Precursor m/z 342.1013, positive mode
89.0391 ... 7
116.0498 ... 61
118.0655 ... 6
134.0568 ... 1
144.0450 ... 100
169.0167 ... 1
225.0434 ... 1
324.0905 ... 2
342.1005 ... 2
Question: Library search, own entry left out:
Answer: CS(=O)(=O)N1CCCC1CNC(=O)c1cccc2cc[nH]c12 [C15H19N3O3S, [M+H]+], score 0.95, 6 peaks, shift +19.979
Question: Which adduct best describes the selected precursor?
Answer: [M+H]+
Question: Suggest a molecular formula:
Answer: C18H16ClN3O2
Question: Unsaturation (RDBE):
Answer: 12
Question: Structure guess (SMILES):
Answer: CCC(=O)Nc1ccc(Cl)c(NC(=O)c2cccc3cc[nH]c23)c1
Question: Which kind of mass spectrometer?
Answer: Bruker timsTOF Pro 2
Question: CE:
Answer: stepped 20/40/60 eV
Question: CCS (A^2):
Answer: 181.1
